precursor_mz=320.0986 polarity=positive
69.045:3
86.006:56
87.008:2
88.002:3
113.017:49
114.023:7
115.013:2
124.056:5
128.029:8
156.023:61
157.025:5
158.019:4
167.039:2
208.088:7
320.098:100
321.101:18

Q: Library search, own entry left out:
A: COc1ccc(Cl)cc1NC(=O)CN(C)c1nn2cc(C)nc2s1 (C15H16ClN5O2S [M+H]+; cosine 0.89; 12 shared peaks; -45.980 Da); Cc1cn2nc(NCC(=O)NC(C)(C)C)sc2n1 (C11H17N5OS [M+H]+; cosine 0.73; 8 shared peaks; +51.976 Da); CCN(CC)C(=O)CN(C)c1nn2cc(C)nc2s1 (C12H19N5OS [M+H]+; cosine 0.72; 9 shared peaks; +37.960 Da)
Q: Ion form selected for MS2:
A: [M+H]+
Q: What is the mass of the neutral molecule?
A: 319.0903
Q: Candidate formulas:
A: C12H19FN3O2PS (-2.0 ppm), C14H14FN5OS (+3.2 ppm), C15H23Cl2NS (-4.7 ppm), C16H12F3N3O (-6.0 ppm), C13H22ClN3S2 (-9.5 ppm); 56 CHNOPSFCl formulas within 10 ppm
Q: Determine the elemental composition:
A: C14H14FN5OS
Q: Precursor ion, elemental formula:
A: C14H15FN5OS+
Q: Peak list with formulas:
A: 124.056 C7H7FN+
Q: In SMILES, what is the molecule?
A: Cc1cn2nc(N(C)CC(=O)Nc3cccc(F)c3)sc2n1
Q: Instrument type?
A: Bruker timsTOF Pro 2
Q: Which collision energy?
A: 20/40/60 eV combined
Q: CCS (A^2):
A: 177.3
